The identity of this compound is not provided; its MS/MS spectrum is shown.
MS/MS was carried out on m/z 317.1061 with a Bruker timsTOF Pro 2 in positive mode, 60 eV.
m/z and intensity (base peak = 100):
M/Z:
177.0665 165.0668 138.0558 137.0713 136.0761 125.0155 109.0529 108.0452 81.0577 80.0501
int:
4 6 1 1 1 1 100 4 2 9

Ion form [M+H]+; neutral M computed as 317.1061 - 1.0073 = 316.0988.
60 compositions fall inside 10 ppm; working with C17H17ClN2O2 (+3.1 ppm; RDBE 10).
Major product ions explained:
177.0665 C9H9N2O2+, loss of C8H9Cl
108.0452 C6H6NO+, loss of C11H12ClNO
80.0501 C5H6N+, loss of C12H12ClNO2
Give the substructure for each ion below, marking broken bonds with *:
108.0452 *c1ccn(C)c(=O)c1
The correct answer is 4-{3-[(2-chlorophenyl)methyl]azetidine-1-carbonyl}-1-methyl-1,2-dihydropyridin-2-one, C17H17ClN2O2, SMILES Cn1ccc(C(=O)N2CC(Cc3ccccc3Cl)C2)cc1=O.
